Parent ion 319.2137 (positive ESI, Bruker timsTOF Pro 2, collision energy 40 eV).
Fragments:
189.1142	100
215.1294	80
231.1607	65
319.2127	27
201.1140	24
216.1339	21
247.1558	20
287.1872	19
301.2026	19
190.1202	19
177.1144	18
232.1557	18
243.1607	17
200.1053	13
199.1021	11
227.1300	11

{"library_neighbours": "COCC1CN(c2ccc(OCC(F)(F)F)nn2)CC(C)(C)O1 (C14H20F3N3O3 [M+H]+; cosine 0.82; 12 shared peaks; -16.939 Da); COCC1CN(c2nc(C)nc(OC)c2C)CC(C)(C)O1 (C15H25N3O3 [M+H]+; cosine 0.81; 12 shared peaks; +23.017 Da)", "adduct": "[M+H]+", "neutral_mass": "318.2056", "formula": "C17H26N4O2", "fragments": "231.1607 C13H19N4+, 215.1294 C12H15N4+, 189.1142 C10H13N4+", "rdbe": "7", "smiles": "CCc1nnc(N2CC(COC)OC(C)(C)C2)c(C#N)c1CC"}
